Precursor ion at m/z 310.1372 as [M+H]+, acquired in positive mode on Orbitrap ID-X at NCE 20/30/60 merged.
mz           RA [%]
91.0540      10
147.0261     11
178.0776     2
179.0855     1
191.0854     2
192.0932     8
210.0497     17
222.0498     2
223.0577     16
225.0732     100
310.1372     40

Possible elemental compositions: C18H19N3S (-0.1 ppm), C16H21FNO2P (+1.7 ppm), C13H22F2NO3P (-2.0 ppm), C9H19F4N3O4 (-4.0 ppm); 16 CHNOPSFCl formulas within 5 ppm
Best-fit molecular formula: C18H19N3S
Identify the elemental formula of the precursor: C18H20N3S+
Loss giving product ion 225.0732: C3H7N3
Notable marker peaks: 91.0540 = benzyl/tropylium
double_bond_equivalents: 11
Which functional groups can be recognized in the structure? guanidine; thioether; benzene ring
Structure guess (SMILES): c1ccc2c(c1)CSc1ccccc1C2CNC1=NCCN1
